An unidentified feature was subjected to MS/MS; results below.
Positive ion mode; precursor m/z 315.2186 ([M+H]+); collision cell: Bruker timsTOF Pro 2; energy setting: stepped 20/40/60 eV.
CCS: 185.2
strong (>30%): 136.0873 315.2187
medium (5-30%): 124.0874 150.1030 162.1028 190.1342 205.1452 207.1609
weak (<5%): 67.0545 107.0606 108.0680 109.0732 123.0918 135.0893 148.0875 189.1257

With [M+H]+ as the ion type, we get M = 315.2186 - 1.0073 = 314.2113.
Mass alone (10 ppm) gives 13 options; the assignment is C18H26N4O, error +2.1 ppm, RDBE 8.
So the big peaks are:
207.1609 C11H19N4+, loss of C7H8O
205.1452 C11H17N4+, loss of C7H10O
190.1342 C11H16N3+, loss of C7H11NO
162.1028 C9H12N3+, loss of C9H15NO
150.1030 C8H12N3+, loss of C10H15NO
136.0873 C7H10N3+, loss of C11H17NO
124.0874 C6H10N3+, loss of C12H17NO
The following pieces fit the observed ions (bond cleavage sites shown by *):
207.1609 *NC1CCN(c2cc(CC)ncn2)CC1
205.1452 *NC1CCN(c2cc(CC)ncn2)CC1
190.1342 *C1CCN(c2cc(CC)ncn2)CC1
124.0874 *N(*)c1cc(CC)ncn1
The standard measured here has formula C18H26N4O and structure CCc1cc(N2CCC(NC(=O)CC3C=CCC3)CC2)ncn1.
